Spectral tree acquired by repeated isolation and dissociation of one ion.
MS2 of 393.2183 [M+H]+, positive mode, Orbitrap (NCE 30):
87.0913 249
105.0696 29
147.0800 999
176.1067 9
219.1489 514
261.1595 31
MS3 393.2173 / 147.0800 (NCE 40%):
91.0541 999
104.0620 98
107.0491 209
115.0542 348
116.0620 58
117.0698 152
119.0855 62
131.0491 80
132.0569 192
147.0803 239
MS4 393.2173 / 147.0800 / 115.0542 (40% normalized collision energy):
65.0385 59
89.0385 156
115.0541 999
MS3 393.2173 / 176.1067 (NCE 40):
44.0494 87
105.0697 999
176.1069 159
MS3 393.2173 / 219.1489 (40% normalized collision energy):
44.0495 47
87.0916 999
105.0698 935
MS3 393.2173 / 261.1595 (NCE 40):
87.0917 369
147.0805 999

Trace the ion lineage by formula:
C24H29N2O3+, minus C14H18N2O2 gives C10H11O+, minus CH4O gives C9H7+
C24H29N2O3+, minus C13H15NO2 gives C11H14NO+
C24H29N2O3+, minus C11H10O2 gives C13H19N2O+
C24H29N2O3+, minus C9H8O gives C15H21N2O2+
FORMULA: C24H28N2O3
SMILES: c1(C)ccccc1CC(=O)N1CCN(C(=O)C2CCc3cccc(OC)c32)CC1
